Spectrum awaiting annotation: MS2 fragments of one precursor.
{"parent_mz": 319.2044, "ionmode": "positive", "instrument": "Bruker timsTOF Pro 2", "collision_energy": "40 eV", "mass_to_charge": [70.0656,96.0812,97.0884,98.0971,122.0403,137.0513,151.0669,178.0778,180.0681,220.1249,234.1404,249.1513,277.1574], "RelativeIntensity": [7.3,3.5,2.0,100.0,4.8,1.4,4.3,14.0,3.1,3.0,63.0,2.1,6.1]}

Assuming [M+H]+, subtracting the adduct gives 319.2044 - 1.0073 = 318.1971 Da for the neutral.
Tolerance 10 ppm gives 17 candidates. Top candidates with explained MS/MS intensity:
C16H23FN6 +0.9 ppm, 53%
C15H30N2O3S -1.9 ppm, 37%
C23H26O -3.9 ppm, 37%
C18H26N2O3 +8.7 ppm, 6%
Under C16H23FN6, m/z 70.0656 reads as C4H8N+; under C23H26O it has no valid formula.
Chosen: C16H23FN6. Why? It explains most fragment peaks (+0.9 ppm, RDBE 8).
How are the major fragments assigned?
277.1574 C13H18FN6+, loss of propene (C3H6)
180.0681 C7H7FN5+, loss of C9H17N
122.0403 C7H5FN+, loss of C9H19N5
98.0971 C6H12N+, loss of C10H12FN5
96.0812 C6H10N+, loss of C10H14FN5
70.0656 C4H8N+, loss of C12H16FN5
So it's CC(C)n1nnnc1-c1ccc(NC2CCN(C)CC2)cc1F, which fits C16H23FN6.
